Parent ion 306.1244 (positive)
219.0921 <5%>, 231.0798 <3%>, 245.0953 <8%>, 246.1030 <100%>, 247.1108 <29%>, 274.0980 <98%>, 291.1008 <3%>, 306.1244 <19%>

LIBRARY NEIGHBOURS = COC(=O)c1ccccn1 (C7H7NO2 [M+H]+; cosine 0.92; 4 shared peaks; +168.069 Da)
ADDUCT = [M+H]+
NEUTRAL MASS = 305.1164
CANDIDATE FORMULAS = C12H21Cl2N5 (-0.9 ppm), C10H17ClFN7O (+1.3 ppm), C18H15N3O2 (+2.3 ppm), C10H19F4N3OS (-4.5 ppm); 20 CHNOPSFCl formulas within 5 ppm
FORMULA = C18H15N3O2
SMILES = COC(=O)c1c(-c2ccccc2)nc2n(C)c3ccccc3n12
INSTRUMENT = Orbitrap ID-X
COLLISION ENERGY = 45% (normalized)
